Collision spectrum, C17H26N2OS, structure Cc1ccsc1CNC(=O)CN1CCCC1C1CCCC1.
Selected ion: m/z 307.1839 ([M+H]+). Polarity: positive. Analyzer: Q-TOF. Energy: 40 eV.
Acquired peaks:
77.0386 <3> "C6H5+"
81.0697 <2> "C6H9+"
84.0807 <20> "C5H10N+"
111.0268 <100> "C6H7S+"
152.1438 <17> "C10H18N+"
